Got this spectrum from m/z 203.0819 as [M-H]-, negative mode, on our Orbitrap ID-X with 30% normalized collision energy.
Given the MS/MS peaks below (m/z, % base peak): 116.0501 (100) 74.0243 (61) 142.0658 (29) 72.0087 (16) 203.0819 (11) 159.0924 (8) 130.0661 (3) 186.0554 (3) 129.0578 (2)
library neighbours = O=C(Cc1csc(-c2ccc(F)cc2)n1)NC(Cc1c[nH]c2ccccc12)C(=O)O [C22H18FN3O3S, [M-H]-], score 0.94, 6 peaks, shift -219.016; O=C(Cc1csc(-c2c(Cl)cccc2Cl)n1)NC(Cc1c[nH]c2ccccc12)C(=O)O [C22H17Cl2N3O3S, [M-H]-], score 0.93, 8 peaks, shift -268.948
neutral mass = 204.0899
formula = C11H12N2O2
neutral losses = CO2 (carbon dioxide) to 159.0924
diagnostic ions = 74.0243 = glycinate
name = tryptophan
smiles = NC(Cc1c[nH]c2ccccc12)C(=O)O
